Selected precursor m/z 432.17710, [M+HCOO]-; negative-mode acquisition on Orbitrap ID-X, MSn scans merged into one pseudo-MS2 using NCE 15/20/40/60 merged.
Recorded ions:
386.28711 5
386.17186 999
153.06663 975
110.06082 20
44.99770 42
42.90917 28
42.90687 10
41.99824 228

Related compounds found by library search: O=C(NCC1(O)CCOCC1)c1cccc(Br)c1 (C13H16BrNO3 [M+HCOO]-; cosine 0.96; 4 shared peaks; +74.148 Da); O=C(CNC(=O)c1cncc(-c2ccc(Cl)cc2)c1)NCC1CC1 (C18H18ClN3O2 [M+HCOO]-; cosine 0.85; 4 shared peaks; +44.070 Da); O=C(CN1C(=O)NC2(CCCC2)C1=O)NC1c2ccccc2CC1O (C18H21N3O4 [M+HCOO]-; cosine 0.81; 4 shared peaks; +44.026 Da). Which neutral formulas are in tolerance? C20H25N3O5 (-1.4 ppm), C12H27ClFN7O4 (-2.1 ppm), C21H29N3S2 (-3.6 ppm); 37 CHNOPSFCl formulas within 5 ppm. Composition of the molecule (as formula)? C20H25N3O5. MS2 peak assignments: 386.17186 C20H24N3O5-; 153.06663 C7H9N2O2-; 41.99824 CNO-. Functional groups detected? amide, imide, urea, benzene ring. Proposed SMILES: c1(CCNC(=O)CCN2C(=O)NC3(CCCC3)C2=O)ccc2c(c1)OCCO2.
